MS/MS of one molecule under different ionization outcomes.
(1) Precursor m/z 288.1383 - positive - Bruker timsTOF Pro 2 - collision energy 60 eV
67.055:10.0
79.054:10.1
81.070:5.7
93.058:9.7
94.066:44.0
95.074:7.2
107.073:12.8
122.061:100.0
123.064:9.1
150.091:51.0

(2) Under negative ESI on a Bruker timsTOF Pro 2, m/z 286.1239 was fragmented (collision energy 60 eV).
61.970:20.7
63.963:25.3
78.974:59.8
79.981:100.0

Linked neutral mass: 287.1310 from 288.1383 as [M+H]+, 287.1312 from 286.1239 as [M-H]-
Formula	C12H21N3O3S
Fragments	from the [M+H]+ precursor, 150.091 C9H12NO+, 122.061 C7H8NO+, 107.073 C7H9N+, 94.066 C6H8N+, 79.054 C6H7+
Smiles	CCn1c(C)cc(C(=O)NCC(C)S(N)(=O)=O)c1C
